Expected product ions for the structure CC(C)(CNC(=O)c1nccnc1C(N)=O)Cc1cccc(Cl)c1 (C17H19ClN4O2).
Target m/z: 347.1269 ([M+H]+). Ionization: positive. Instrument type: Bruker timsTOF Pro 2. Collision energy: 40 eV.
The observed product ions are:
> 125.0157 | 999 "C7H6Cl+"
> 150.0305 | 781 "C6H4N3O2+"
> 139.0314 | 766
> 79.0291 | 153 "C4H3N2+"
> 103.0544 | 128
> 122.0349 | 82 "C5H4N3O+"
> 132.0196 | 56 "C6H2N3O+"
Collision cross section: 170.7
